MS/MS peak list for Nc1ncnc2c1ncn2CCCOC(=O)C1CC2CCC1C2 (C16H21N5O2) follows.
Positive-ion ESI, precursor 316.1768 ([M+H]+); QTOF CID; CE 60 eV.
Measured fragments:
67.055,8[C5H7+] 79.055,2[C6H7+] 93.070,6[C7H9+] 95.086,100[C7H11+] 119.036,5[C5H3N4+] 136.062,14[C5H6N5+] 148.062,4[C6H6N5+] 176.093,6[C8H10N5+]
CCS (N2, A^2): 178.4
